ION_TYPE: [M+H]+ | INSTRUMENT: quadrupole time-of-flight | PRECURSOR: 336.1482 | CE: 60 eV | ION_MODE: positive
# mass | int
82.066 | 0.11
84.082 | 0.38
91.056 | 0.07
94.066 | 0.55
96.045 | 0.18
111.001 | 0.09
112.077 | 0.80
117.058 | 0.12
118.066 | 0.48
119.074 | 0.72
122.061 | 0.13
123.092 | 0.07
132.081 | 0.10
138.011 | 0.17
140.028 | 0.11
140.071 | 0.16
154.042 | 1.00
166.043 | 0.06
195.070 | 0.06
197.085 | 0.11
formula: C17H22ClN3O2
smiles: c1cc(Cl)ccc1N1CCN(C(=O)C2CCN(C)C(=O)C2)CC1
